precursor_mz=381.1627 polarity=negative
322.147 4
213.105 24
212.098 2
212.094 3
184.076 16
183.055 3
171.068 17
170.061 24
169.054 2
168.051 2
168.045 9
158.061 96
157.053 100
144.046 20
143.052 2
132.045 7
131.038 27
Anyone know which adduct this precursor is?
[M-H]-
Formula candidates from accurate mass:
C22H23FN2O3 (+1.8 ppm), C18H22N8S (+3.0 ppm), C13H28FN6O2PS (-4.3 ppm); 88 CHNOPSFCl formulas within 10 ppm
Formula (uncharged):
C22H23FN2O3
Main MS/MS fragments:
212.094 C13H12N2O-; 184.076 C12H10NO-; 171.068 C11H9NO-; 170.061 C11H8NO-; 158.061 C10H8NO-; 157.053 C10H7NO-; 132.045 C8H6NO-; 131.038 C8H5NO-
Proposed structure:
COc1ccc2[nH]cc(C3CCN(Cc4ccc(C(=O)O)cc4F)CC3)c2c1
Which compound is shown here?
3-fluoro-4-{[4-(5-methoxy-1H-indol-3-yl)piperidin-1-yl]methyl}benzoic acid
MS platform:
Bruker timsTOF Pro 2
Collision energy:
60 eV
CCS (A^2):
190.7
